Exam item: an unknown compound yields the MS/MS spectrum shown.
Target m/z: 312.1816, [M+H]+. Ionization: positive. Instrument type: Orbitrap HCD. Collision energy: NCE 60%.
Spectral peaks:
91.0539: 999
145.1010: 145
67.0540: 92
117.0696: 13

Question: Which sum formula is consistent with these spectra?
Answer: C17H21N5O
Question: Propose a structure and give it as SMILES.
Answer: O=C(N1CCC(c2nn[nH]n2)C1)C1(c2ccccc2)CCCC1
